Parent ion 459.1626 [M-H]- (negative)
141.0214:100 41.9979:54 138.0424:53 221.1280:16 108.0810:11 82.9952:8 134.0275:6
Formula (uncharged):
C23H29ClN4O2S
Proposed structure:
Cc1ncc(Cl)cc1NCc1ccc(C(=O)NC(CC2CCCC2)C(=O)NC2CC2)s1
Which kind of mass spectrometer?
Orbitrap ID-X
CE:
60% (normalized)
